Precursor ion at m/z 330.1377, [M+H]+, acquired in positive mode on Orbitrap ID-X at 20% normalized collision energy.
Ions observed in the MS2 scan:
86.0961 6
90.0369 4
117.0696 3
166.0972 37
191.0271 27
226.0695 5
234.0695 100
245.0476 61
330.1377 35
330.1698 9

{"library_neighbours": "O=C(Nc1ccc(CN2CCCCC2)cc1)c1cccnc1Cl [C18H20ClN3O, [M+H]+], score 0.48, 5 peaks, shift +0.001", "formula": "C16H19N5OS", "smiles": "n1(CCNC(=O)c2nc(-n3cccc3)sc2C)nc(C)cc1C"}
